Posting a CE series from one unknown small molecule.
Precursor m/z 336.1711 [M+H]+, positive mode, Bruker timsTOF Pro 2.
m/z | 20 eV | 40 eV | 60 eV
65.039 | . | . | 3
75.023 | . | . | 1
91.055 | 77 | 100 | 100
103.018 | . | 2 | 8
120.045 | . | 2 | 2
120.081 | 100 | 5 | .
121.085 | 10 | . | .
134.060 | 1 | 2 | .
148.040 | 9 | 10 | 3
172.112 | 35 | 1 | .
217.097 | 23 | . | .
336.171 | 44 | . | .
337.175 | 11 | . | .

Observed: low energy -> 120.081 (C8H10N+) base peak; high energy -> 91.055 (C7H7+) base peak.
1. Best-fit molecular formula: C20H21N3O2
2. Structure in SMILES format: NC(=O)c1ccc(C(=O)N2CC3(CCN3Cc3ccccc3)C2)cc1
